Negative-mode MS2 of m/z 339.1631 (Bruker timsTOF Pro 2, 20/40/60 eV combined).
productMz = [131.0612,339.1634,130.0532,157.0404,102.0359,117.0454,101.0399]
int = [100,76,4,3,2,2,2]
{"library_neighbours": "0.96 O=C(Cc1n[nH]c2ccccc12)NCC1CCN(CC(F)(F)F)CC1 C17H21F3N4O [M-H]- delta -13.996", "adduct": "[M-H]-", "formula": "C19H21FN4O", "fragments": "131.0612 C8H7N2-; 130.0532 C8H6N2-", "smiles": "CN(C)Cc1ccc(CNC(=O)Cc2n[nH]c3ccccc23)cc1F"}
